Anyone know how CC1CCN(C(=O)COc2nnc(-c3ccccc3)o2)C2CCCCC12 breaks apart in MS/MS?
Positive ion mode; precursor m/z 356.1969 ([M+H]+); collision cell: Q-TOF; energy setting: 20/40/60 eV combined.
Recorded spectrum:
m=67.0544 i=9 / m=77.0386 i=10 / m=79.0543 i=13 / m=81.0699 i=72 / m=95.0861 i=57 / m=104.0501 i=53 / m=131.0610 i=60 / m=137.1330 i=23 / m=152.1441 i=4 / m=175.0507 i=27 / m=176.0826 i=6 / m=180.1385 i=6 / m=220.0725 i=74 / m=232.0723 i=9 / m=312.2074 i=9 / m=356.1980 i=100
